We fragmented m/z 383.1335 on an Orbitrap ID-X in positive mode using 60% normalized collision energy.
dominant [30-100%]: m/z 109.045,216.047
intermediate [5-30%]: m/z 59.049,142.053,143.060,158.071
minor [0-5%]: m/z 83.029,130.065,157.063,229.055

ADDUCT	[M+H]+
FORMULA	C20H19FN4OS
GROUPS	methoxy; thioether; benzene ring; indole; aryl fluoride
SMILES	COCCn1c(SCc2ccccc2F)nnc1-c1c[nH]c2ccccc12
